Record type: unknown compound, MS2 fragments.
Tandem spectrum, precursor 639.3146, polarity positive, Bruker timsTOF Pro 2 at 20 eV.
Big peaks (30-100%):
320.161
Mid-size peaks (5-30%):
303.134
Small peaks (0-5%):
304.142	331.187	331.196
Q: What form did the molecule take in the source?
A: [2M+H]+
Q: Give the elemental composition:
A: C16H21N3O4
Q: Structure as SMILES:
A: COc1ccccc1N1CC(C(=O)NC(C)(C)C(N)=O)CC1=O
